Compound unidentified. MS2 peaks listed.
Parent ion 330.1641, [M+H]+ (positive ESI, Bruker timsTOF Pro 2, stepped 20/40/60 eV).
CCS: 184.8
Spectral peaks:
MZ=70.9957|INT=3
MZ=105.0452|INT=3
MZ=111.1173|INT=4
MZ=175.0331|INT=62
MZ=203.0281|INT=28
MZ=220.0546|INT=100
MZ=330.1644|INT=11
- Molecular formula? C18H23N3OS
- SMILES: CC1CCC(C)(NC(=O)Cc2csc(-c3cccnc3)n2)CC1
